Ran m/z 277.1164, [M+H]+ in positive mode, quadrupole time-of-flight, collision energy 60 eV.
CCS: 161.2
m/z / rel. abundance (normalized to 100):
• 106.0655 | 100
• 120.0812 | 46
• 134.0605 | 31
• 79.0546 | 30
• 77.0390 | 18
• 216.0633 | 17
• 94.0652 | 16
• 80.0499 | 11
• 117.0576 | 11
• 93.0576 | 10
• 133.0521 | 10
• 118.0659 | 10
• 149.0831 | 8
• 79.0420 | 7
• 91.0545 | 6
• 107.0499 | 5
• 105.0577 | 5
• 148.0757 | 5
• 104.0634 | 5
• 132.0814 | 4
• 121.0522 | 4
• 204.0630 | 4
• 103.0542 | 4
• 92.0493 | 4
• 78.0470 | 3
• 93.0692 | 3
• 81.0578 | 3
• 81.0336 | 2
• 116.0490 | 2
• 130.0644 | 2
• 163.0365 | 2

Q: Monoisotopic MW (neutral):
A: 276.1086
Q: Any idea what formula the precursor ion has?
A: C12H16F3N2O2+
Q: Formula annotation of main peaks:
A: 134.0605 C8H8NO+, 120.0812 C8H10N+, 106.0655 C7H8N+, 79.0546 C6H7+, 77.0390 C6H5+
Q: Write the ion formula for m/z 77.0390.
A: C6H5+
Q: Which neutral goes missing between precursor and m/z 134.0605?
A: C4H8F3NO
Q: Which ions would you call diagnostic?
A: 77.0390 = phenyl
Q: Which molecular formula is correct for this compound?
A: C12H15F3N2O2
Q: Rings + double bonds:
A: 5
Q: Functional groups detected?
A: amide; aniline nitrogen; benzene ring; trifluoromethyl
Q: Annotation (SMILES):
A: C(CC)(Nc1cccc(OCC(F)(F)F)c1)C(N)=O
Q: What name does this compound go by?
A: 2-{[3-(2,2,2-trifluoroethoxy)phenyl]amino}butanamide
